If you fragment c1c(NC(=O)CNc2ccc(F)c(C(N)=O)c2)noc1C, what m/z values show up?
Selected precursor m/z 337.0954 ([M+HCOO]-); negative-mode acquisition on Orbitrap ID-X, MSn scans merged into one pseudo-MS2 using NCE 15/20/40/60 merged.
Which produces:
m/z;I(rel)
291.0893;100
249.0788;13
248.0837;72
233.0604;3
206.0733;30
192.0577;4
190.0547;6
97.0407;79
82.0296;5
82.0172;6
41.9983;20
41.0143;4
